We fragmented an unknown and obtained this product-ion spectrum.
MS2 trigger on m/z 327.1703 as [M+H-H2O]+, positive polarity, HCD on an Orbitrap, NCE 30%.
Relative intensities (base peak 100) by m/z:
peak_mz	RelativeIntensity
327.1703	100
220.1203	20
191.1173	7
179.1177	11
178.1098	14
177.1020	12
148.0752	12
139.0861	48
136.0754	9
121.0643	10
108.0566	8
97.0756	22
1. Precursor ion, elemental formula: C19H23N2O3+
2. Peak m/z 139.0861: C7H11N2O+
3. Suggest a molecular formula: C19H24N2O4
4. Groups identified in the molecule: amide, alcohol, tertiary amine, benzene ring, piperazine, furan
5. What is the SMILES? Cc1ccccc1OCC(=O)N1CCN(CC(O)c2ccco2)CC1
